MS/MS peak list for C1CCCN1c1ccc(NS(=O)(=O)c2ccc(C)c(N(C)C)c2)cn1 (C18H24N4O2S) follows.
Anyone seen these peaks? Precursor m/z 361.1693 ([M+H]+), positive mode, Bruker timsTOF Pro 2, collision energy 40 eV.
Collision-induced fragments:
|m/z|Height|
|-----|-----|
|108.068|4|
|134.072|5|
|135.092|5|
|135.104|2|
|136.100|42|
|162.103|17|
|163.111|100|
|361.169|5|
